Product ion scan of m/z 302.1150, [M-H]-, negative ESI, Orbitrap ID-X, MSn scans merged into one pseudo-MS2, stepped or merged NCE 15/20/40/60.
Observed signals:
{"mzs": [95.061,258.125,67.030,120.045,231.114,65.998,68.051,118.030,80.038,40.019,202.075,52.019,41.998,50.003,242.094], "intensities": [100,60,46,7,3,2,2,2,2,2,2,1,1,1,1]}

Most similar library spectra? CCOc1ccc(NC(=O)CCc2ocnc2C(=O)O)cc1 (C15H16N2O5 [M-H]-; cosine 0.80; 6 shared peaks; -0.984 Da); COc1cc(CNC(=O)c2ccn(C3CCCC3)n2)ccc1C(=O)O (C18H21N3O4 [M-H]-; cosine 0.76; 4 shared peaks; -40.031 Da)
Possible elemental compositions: C15H17N3O4 (+1.2 ppm), C13H19F2N3OS (+1.9 ppm), C12H24ClF2NOS (-4.1 ppm); 19 CHNOPSFCl formulas within 5 ppm
Elemental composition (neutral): C15H17N3O4
Major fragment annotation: 258.125 C14H16N3O2-; 120.045 C7H6NO-; 95.061 C5H7N2-; 67.030 C3H3N2-
Connectivity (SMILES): CCn1cc(C(=O)NC(C(=O)O)c2ccc(OC)cc2)cn1
